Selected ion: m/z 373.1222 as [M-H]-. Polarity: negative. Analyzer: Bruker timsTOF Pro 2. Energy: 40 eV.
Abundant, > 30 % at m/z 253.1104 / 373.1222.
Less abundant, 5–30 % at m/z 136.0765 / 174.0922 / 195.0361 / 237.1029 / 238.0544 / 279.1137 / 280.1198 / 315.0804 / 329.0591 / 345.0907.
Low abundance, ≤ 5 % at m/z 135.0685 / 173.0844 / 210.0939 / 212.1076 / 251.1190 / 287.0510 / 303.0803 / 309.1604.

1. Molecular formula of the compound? C19H22N2O4S
2. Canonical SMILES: CCOc1cccc(NS(=O)(=O)c2ccc3c(c2)CC(C)N3C(C)=O)c1
